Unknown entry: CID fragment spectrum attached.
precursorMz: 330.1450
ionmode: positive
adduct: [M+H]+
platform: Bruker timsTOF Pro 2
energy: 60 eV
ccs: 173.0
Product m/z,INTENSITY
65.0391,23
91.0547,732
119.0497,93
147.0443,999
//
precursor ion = C17H20N3O4+
fragments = 147.0443 C9H7O2+, 119.0497 C8H7O+, 91.0547 C7H7+
diagnostic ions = 91.0547 = benzyl/tropylium
formula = C17H19N3O4
rdbe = 10
smiles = O(C)C1CC(c2nnc(C)o2)N(C(=O)c2cccc3c2OCC3)C1
